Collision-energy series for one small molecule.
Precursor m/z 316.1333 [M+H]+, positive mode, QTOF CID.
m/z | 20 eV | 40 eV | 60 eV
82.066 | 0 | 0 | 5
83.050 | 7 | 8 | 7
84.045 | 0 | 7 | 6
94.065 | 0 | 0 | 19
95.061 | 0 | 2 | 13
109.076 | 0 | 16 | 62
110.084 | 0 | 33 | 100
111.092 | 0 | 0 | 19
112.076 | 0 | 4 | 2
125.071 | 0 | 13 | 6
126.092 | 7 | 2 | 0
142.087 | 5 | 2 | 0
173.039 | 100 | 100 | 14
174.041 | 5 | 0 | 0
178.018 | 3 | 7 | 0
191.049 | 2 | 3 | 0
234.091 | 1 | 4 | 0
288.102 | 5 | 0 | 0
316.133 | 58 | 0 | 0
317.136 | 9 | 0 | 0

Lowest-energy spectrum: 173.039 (C6H9N2O2S+) on top. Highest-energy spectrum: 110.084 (C6H10N2+) on top.
Formula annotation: C13H21N3O4S. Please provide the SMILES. Cc1nn(C)c(C)c1S(=O)(=O)N1CCOCC12CCOC2.
